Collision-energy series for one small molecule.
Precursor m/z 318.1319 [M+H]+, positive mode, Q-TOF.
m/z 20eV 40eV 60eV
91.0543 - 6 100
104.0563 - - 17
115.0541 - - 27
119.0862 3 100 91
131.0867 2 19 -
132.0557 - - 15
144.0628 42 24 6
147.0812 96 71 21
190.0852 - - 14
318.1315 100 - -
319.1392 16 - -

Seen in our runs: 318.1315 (C15H19F3NO3+) tops the low-energy scan, 91.0543 (C7H7+) tops the high-energy scan.
- What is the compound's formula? C15H18F3NO3
- Putative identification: 5,6-dimethyl-N-(4,4,4-trifluoro-3-hydroxybutyl)-2,3-dihydro-1-benzofuran-2-carboxamide
- Propose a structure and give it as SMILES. Cc1cc2c(cc1C)OC(C(=O)NCCC(O)C(F)(F)F)C2
